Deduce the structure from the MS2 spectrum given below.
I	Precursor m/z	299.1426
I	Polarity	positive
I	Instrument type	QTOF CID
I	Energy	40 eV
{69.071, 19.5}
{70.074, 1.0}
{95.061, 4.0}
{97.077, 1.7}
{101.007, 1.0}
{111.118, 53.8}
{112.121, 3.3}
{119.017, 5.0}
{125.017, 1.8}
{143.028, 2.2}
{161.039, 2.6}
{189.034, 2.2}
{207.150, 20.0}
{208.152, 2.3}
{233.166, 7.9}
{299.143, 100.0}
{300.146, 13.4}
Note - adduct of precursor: [M+H]+
Which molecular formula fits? C14H22N2O3S
Enter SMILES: CC1(C)CCC(c2nc(C3CCS(=O)(=O)C3)no2)CC1
Identify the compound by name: 3-[5-(4,4-dimethylcyclohexyl)-1,2,4-oxadiazol-3-yl]-1lambda6-thiolane-1,1-dione
